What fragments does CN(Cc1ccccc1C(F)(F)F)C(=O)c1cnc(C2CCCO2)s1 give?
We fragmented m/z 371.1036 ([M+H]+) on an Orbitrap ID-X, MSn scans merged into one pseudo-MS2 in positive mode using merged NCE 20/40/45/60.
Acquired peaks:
71.049 / 8; 80.049 / 6; 97.011 / 6; 109.045 / 19; 110.060 / 8; 124.021 / 7; 135.044 / 6; 136.022 / 17; 137.029 / 27; 138.001 / 10; 138.037 / 10; 150.071 / 36; 154.032 / 15; 159.042 / 100; 164.016 / 6; 166.032 / 8; 182.027 / 7; 240.063 / 16; 353.093 / 17; 371.104 / 98
